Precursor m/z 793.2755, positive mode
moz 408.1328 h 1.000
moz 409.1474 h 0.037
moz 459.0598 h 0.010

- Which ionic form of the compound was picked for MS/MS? [2M+Na]+
- Neutral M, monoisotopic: 385.1426
- Top-ranked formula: C23H19N3O3
- Instrument: Bruker timsTOF Pro 2
- CE: 40 eV
- Collision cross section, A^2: 271.7
